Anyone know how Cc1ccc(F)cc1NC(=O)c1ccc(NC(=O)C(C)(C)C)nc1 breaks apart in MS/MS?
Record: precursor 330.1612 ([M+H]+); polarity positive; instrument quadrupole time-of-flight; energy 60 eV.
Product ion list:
246.1039 / 16 | 229.0782 / 12 | 211.0669 / 27 | 210.0587 / 17 | 202.0673 / 13 | 184.0564 / 52 | 158.0414 / 10 | 152.0511 / 34 | 124.0563 / 53 | 121.0400 / 100 | 109.0454 / 37 | 103.0292 / 11 | 94.0529 / 54 | 93.0449 / 89 | 78.0344 / 75 | 66.0343 / 15
CCS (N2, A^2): 186.9
